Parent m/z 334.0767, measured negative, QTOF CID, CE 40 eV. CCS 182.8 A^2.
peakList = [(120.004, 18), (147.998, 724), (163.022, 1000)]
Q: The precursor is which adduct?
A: [M-H]-
Q: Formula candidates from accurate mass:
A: C17H19ClNO2P (-0.6 ppm), C16H17NO5S (+3.7 ppm), C9H11F6N5O2 (+6.8 ppm), C9H20ClF2N5S2 (+6.9 ppm); 76 CHNOPSFCl formulas within 10 ppm
Q: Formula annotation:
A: C16H17NO5S
Q: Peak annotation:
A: 163.022 C9H7OS-; 147.998 C8H4OS-
Q: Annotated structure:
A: c1(OC)ccc2cc(C(=O)N3CCOCC3CC(=O)O)sc2c1
Q: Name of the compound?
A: 2-[4-(6-methoxy-1-benzothiophene-2-carbonyl)morpholin-3-yl]acetic acid
